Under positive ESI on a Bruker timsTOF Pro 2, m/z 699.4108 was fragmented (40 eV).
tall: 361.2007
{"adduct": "[2M+Na]+", "formula": "C20H26N4O"}
